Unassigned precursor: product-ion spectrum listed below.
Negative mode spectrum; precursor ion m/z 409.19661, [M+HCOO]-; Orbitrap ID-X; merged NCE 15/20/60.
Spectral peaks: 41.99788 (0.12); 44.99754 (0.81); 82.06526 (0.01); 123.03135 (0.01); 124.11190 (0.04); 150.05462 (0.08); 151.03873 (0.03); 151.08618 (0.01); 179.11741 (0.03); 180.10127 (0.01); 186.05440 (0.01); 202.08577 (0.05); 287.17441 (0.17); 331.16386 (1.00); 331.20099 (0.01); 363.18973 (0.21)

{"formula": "C19H28N2O5", "smiles": "COC(=O)C(CC(C)C)NC(=O)CCCNC(=O)c1ccc(OC)cc1", "name": "methyl N-(4-(((4-methoxyphenyl)carbonyl)amino)butanoyl)leucinate"}
